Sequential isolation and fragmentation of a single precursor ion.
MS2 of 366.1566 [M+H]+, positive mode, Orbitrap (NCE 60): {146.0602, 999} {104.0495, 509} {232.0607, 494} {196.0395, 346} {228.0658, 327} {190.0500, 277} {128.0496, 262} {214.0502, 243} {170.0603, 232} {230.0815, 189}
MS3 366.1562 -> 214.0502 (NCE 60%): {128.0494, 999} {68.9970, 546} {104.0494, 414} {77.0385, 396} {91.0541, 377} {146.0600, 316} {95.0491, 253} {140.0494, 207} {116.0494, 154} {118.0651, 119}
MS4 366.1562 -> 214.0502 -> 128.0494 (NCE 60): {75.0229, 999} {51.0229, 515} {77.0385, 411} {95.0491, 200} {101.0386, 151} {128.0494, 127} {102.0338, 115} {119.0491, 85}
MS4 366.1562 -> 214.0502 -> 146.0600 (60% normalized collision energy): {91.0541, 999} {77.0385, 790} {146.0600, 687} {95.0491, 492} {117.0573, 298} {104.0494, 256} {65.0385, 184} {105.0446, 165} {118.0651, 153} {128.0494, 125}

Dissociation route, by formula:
C19H20N5O3+ -(C7H12N4)-> C12H8NO3+
{"formula": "C19H19N5O3", "smiles": "COc1cc(=O)n(-c2ccccc2)cc1C(=O)N1CCC(n2nccn2)C1"}
